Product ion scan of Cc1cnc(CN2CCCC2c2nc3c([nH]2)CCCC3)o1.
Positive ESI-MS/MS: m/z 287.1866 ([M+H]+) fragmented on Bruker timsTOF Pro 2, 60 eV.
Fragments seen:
BIG PEAKS, 30-100%: 96.0446
MID-SIZE PEAKS, 5-30%: 70.0651 79.0542 81.0447 123.0919 135.0919 147.0920 175.1235
